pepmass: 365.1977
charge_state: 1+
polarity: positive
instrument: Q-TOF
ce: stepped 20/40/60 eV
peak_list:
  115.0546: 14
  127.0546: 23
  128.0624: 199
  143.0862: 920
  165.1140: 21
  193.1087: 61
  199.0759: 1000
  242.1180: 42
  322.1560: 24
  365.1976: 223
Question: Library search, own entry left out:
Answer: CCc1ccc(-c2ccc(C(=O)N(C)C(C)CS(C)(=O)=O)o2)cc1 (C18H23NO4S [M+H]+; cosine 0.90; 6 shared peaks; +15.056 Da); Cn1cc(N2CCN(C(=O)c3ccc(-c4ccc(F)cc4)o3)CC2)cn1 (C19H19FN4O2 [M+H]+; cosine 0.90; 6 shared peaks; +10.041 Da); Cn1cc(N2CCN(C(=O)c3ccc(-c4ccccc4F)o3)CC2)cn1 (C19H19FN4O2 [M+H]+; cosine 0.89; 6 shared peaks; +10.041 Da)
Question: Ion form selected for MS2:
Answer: [M+H]+
Question: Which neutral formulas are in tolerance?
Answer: C21H24N4O2 (+1.4 ppm), C11H25FN10OS (-3.7 ppm), C13H29ClN8S (-5.5 ppm), C26H24N2 (-9.7 ppm); 51 CHNOPSFCl formulas within 10 ppm
Question: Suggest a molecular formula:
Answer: C21H24N4O2
Question: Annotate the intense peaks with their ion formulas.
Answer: 242.1180 C15H16NO2+; 199.0759 C13H11O2+; 193.1087 C9H13N4O+; 143.0862 C11H11+; 128.0624 C10H8+
Question: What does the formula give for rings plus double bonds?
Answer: 12
Question: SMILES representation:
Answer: CCc1ccc(-c2ccc(C(=O)N3CCN(c4cnn(C)c4)CC3)o2)cc1
